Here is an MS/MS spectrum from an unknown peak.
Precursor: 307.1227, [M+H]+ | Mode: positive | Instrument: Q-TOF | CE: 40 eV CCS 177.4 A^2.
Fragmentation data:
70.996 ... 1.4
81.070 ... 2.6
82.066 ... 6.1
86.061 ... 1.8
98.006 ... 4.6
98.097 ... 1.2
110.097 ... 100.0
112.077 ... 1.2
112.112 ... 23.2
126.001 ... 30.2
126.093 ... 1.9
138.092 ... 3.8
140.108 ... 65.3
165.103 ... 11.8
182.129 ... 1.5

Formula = C14H18N4O2S
Smiles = Cc1ncsc1-c1nc(C2CN3CCCCC3CO2)no1
